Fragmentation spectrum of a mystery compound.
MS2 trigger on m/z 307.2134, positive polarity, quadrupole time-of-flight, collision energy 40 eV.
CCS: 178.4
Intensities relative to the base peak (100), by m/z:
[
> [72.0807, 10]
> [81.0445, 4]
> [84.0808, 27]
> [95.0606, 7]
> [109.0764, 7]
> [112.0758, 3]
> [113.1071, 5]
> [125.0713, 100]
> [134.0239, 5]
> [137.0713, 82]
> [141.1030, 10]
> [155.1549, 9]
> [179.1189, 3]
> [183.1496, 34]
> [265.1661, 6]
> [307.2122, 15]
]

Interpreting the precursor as [M+H]+ gives M = 307.2134 - 1.0073, i.e. 306.2061 Da.
Within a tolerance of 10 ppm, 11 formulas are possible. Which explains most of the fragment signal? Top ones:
C16H26N4O2 +1.8 ppm, 100%
C11H27ClN8 +4.6 ppm, 59%
C9H23FN10O +6.8 ppm, 74%
The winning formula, C16H26N4O2, shows a +1.8 ppm deviation and RDBE 6.
Main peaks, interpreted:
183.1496 C10H19N2O+, loss of C6H8N2O
155.1549 C9H19N2+, loss of C7H8N2O2
141.1030 C7H13N2O+, loss of C9H14N2O
137.0713 C7H9N2O+, loss of C9H18N2O
125.0713 C6H9N2O+, loss of C10H18N2O
109.0764 C6H9N2+, loss of C10H18N2O2
95.0606 C5H7N2+, loss of C11H20N2O2
84.0808 C5H10N+, loss of C11H17N3O2
72.0807 C4H10N+, loss of C12H17N3O2
We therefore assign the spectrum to CC(C)N1C(=O)CN(Cc2cnc3n2CCOC3)CC1(C)C, a compound of formula C16H26N4O2.
